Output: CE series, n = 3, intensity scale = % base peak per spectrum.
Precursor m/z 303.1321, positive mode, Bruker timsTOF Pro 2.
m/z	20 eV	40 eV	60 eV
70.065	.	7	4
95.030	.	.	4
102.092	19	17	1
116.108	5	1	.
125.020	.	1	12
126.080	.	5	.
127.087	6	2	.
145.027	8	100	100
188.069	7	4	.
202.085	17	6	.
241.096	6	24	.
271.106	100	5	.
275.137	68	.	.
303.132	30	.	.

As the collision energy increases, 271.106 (C13H14F3N2O+) gives way to 145.027 (C7H4F3+) as the dominant ion.
How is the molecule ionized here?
[M+H]+
Peak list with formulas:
275.137 C13H18F3N2O+, 271.106 C13H14F3N2O+, 241.096 C12H12F3N2+, 202.085 C10H11F3N+, 145.027 C7H4F3+, 125.020 C7H3F2+, 102.092 C5H12NO+
Give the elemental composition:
C14H17F3N2O2
SMILES:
COCCN1CCN(Cc2cc(F)c(F)cc2F)CC1=O
Library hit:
1-(2-methoxyethyl)-4-[(2,4,5-trifluorophenyl)methyl]piperazin-2-one
